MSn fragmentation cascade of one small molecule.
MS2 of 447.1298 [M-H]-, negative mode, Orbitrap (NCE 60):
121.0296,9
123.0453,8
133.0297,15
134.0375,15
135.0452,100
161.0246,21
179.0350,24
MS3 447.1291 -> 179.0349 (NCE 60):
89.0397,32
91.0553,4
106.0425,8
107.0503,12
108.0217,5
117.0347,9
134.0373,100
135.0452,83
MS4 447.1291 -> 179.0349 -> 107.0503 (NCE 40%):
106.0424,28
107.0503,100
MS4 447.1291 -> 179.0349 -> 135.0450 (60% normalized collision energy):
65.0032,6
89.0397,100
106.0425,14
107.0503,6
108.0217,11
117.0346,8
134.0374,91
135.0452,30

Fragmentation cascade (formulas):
C22H23O10- -(C13H16O6)-> C9H7O4- -(C2O3)-> C7H7O-
C22H23O10- -(C13H16O6)-> C9H7O4- -(CO2)-> C8H7O2-
Formula: C22H24O10
Smiles: O=C(C=Cc1ccc(O)c(O)c1)OCc1ccccc1OC1OC(CO)C(O)C(O)C1O
Name: populoside
